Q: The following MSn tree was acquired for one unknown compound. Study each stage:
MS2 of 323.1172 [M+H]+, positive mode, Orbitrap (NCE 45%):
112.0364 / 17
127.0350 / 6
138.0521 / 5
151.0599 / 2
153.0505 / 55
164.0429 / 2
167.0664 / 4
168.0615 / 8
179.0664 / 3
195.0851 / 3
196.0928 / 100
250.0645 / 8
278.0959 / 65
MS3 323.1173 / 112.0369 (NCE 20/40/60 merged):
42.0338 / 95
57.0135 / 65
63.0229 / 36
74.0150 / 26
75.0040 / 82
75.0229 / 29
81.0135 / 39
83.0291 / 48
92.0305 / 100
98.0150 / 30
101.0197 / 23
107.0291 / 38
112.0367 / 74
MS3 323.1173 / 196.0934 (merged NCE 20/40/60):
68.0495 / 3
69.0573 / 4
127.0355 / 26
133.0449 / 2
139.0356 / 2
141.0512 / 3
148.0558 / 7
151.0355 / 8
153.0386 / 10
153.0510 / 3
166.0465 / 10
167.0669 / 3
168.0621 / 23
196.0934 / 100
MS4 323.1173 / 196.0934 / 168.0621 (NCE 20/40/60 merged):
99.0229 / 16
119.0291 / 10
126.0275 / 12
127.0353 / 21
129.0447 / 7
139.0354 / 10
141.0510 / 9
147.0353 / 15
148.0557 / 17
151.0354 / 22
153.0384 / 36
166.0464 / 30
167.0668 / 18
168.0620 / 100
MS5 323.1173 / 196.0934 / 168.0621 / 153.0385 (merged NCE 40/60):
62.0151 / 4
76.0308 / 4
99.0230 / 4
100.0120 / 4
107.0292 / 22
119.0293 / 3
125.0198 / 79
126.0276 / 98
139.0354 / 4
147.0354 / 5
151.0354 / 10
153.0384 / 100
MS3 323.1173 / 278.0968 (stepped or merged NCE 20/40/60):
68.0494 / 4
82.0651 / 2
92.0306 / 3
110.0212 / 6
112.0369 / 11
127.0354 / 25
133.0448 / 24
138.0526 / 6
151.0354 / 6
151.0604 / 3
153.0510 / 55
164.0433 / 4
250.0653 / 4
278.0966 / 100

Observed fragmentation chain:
C14H16F5N2O+, minus C11H11F2NO gives C3H5F3N+
C14H16F5N2O+, minus C3H4F3NO gives C11H12F2N+, minus C2H4 gives C9H8F2N+, minus CH3 gives C8H5F2N+
C14H16F5N2O+, minus CH3NO gives C13H13F5N+
Formula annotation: C14H15F5N2O
Molecular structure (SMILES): NC1CCC(c2cccc(F)c2F)CN(CC(F)(F)F)C1=O
